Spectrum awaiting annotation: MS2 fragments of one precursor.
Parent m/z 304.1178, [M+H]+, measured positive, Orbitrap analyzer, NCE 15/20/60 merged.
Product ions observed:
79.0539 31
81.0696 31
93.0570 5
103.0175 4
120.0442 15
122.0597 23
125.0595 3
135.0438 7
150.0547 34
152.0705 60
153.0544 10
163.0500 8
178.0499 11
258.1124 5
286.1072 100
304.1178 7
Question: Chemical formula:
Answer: C16H17NO5
Question: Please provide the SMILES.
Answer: COC(=O)c1ccc(NC(=O)C2CC=CCC2C(=O)O)cc1
